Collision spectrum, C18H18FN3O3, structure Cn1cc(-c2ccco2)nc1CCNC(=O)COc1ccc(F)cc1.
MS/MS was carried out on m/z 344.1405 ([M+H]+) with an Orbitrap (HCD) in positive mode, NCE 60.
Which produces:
175.0866 = 100 C10H11N2O+,
174.0789 = 71 C10H10N2O+,
147.0916 = 36 C9H11N2+,
94.0651 = 35 C6H8N+,
188.0581 = 23 C10H8N2O2+,
146.0838 = 18 C9H10N2+,
162.0788 = 8 C9H10N2O+,
190.0976 = 8 C10H12N3O+,
173.0712 = 7 C10H9N2O+,
160.0631 = 6 C9H8N2O+,
122.0600 = 5 C7H8NO+,
145.0761 = 4 C9H9N2+,
161.0710 = 3 C9H9N2O+,
163.0866 = 3 C9H11N2O+,
147.0553 = 3 C8H7N2O+,
80.0494 = 2 C5H6N+
